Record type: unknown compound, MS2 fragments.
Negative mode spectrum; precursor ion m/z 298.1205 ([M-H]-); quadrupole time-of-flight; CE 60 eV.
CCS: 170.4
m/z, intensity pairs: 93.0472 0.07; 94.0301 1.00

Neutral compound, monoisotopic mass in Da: 299.1270
Any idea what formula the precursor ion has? C16H16N3O3-
Loss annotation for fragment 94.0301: C11H12N2O2
Chemical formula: C16H17N3O3
Calculate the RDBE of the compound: 10
Does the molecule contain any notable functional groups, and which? amide, pyridine
Proposed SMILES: O=C(COc1cccnc1)NC1CCOC1c1cccnc1
